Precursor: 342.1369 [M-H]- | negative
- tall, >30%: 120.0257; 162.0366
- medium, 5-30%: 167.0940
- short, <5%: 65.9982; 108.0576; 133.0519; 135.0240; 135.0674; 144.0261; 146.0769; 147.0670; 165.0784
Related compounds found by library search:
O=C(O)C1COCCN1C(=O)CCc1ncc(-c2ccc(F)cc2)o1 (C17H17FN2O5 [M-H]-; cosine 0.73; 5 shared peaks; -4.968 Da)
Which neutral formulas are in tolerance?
C9H19F6N5O2 (-0.3 ppm), C17H18FN5O2 (-0.8 ppm), C12H21N7O3S (+4.4 ppm); 47 CHNOPSFCl formulas within 10 ppm
State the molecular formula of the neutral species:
C17H18FN5O2
Give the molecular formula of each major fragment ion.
167.0940 C7H11N4O-, 162.0366 C9H5FNO-, 144.0261 C9H3FN-
SMILES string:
COC1CN(Cc2ncc(-c3cccc(F)c3)o2)CC1c1c[nH]nn1
Known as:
4-[(3S,4S)-1-{[5-(3-fluorophenyl)-1,3-oxazol-2-yl]methyl}-4-methoxypyrrolidin-3-yl]-1H-1,2,3-triazole
Which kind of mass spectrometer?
Bruker timsTOF Pro 2
Which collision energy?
40 eV
Collision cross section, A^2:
179.5
